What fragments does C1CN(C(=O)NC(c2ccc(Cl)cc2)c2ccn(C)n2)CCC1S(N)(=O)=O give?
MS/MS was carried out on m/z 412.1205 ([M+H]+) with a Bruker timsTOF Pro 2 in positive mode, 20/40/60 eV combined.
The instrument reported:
strong (>30%): 205.0534
medium (5-30%): 155.0609 164.0269 169.0767 170.0846
weak (<5%): 128.0501 143.0736 178.0425 188.0273 190.0301
